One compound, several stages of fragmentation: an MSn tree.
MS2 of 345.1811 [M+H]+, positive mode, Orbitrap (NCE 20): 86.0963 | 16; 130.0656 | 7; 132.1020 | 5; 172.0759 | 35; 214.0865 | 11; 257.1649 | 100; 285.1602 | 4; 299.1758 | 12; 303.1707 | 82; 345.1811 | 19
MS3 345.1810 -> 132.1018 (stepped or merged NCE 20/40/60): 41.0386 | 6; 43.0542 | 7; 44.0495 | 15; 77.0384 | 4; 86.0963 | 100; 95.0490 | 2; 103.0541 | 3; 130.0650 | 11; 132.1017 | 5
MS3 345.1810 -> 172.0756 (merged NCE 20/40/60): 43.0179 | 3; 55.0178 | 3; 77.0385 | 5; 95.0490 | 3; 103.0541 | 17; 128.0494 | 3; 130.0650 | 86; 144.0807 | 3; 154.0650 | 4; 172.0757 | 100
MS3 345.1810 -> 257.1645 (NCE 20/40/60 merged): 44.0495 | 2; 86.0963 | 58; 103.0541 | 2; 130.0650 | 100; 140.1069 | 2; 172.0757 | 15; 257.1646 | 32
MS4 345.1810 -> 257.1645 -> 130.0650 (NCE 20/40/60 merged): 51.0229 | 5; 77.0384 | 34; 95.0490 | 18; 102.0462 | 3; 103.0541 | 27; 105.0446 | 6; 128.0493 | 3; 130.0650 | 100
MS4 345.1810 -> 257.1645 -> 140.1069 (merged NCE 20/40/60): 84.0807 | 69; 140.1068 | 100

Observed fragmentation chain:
C19H25N2O4+ -(C13H11NO2)-> C6H14NO2+
C19H25N2O4+ -(C8H15NO3)-> C11H10NO+
C19H25N2O4+ -(C3H4O3)-> C16H21N2O+ -(C7H13NO)-> C9H8N+
C19H25N2O4+ -(C3H4O3)-> C16H21N2O+ -(C8H7N)-> C8H14NO+
- Molecular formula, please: C19H24N2O4
- How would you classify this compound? Organic acids and derivatives > Carboxylic acids and derivatives > Amino acids, peptides, and analogues
- Translate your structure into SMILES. CC(=O)c1cn(CCC(=O)NC(CC(C)C)C(=O)O)c2ccccc12
